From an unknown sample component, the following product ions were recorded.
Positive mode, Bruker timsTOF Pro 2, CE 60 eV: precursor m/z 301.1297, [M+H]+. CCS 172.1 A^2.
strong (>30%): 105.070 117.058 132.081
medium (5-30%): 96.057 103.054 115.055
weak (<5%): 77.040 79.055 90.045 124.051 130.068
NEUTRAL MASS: 300.1222
PRECURSOR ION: C15H17N4O3+
FRAGMENTS: 132.081 C9H10N+; 117.058 C8H7N+; 115.055 C9H7+; 105.070 C8H9+; 96.057 C4H6N3+
DIAGNOSTIC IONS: 77.040 = phenyl
FORMULA: C15H16N4O3
RDBE: 10
GROUPS: carboxylic acid, amide, benzene ring
SMILES: Cc1n[nH]c(CC(=O)N2CCc3ccccc3C2C(=O)O)n1
